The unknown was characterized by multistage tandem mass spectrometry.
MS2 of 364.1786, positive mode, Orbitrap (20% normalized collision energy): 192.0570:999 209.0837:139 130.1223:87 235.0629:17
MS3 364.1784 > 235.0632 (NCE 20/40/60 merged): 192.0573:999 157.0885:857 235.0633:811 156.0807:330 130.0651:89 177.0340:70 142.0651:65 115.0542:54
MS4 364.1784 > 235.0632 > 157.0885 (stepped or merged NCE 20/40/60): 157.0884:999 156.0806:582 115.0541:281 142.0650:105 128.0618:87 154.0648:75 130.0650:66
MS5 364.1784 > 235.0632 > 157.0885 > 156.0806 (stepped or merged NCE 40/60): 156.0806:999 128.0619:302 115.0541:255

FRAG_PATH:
C19H27ClN3O2+ -(C7H15NO)-> C12H12ClN2O+ -(CHClNO)-> C11H11N+ -(H)-> C11H10N+
Which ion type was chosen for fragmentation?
[M+H]+
Suggest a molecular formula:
C19H26ClN3O2
Structure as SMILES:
c1(Cl)ccc2c(CCNC(=O)NC3CCC(CO)CC3)cn(C)c2c1
